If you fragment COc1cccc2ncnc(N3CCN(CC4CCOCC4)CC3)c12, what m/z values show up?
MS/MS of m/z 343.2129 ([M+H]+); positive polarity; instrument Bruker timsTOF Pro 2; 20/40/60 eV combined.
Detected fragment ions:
146.048 : 0.09 (C8H6N2O+), 158.072 : 0.04 (C9H8N3+), 161.071 : 0.26 (C9H9N2O+), 186.067 : 0.05 (C10H8N3O+), 187.075 : 0.08, 202.098 : 0.22 (C11H12N3O+), 343.215 : 1.00 (C19H27N4O2+).
CCS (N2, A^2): 189.6
